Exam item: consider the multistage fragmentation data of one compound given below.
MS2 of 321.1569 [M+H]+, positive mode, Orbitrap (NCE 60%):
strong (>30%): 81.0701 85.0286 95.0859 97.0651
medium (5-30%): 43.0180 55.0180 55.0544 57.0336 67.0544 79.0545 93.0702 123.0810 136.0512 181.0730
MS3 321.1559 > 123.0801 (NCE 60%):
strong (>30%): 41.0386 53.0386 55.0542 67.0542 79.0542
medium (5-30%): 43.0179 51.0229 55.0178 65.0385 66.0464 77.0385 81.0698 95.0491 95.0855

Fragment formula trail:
C15H21N4O4+ -(C7H10N4O3)-> C8H11O+
Q: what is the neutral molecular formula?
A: C15H20N4O4
Q: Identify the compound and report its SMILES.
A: Cn1ncc2c(=O)[nH]c(COC(=O)CCC3CCCCO3)nc21
